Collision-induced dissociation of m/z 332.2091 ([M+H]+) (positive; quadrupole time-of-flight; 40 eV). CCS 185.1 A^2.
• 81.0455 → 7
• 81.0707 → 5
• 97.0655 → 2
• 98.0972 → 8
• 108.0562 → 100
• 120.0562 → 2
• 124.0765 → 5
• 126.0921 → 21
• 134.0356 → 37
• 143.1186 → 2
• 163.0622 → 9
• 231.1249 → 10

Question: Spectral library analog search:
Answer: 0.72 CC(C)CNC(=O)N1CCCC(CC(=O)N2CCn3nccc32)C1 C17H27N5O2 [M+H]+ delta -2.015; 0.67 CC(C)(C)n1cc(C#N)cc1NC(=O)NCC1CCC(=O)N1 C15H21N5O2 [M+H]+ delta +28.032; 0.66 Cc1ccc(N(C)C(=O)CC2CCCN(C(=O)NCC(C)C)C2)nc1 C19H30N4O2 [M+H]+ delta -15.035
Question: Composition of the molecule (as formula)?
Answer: C17H25N5O2
Question: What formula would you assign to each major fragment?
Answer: 231.1249 C12H15N4O+; 163.0622 C7H7N4O+; 134.0356 C6H4N3O+; 126.0921 C7H12NO+; 108.0562 C5H6N3+; 98.0972 C6H12N+; 81.0707 C6H9+; 81.0455 C4H5N2+
Question: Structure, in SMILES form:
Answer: CC(C)(C)n1cc(C#N)cc1NC(=O)NCC1(C(N)=O)CCCC1
